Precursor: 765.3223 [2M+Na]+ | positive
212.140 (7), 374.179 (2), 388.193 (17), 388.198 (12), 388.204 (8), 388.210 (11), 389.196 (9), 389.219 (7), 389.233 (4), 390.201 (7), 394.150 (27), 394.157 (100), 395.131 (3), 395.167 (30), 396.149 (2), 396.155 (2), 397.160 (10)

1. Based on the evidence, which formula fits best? C20H25N3O2S
2. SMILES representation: CC(C)C1C(c2ccccc2)CCN1C(=O)Nc1nc2c(s1)COCC2
3. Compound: 3-phenyl-2-(propan-2-yl)-N-{4H,6H,7H-pyrano[4,3-d][1,3]thiazol-2-yl}pyrrolidine-1-carboxamide
4. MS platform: Bruker timsTOF Pro 2
5. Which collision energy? 40 eV
6. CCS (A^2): 282.4
